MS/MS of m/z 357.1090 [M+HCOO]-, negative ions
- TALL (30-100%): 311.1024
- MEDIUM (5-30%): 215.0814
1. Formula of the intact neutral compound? C17H16N2O4
2. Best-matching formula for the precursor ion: C18H17N2O6-
3. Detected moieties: amide, methoxy, benzene ring, indole
4. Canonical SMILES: COc1ccc2[nH]cc(CCNC(=O)c3cc(=O)cco3)c2c1
5. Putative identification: Piromelatine
6. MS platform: Orbitrap ID-X
7. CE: NCE 20%
